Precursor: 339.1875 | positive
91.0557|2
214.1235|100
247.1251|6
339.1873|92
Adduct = [M+H]+
Neutral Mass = 338.1794
Formula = C21H23FN2O
Precursor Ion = C21H24FN2O+
Fragments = 247.1251 C14H16FN2O+; 214.1235 C14H16NO+
Smiles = O=C(NCc1cccc(F)c1)C1C2CC1CN(Cc1ccccc1)C2
Name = 3-benzyl-N-[(3-fluorophenyl)methyl]-3-azabicyclo[3.1.1]heptane-6-carboxamide
Instrument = Bruker timsTOF Pro 2
Collision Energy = 20 eV
Ccs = 183.8
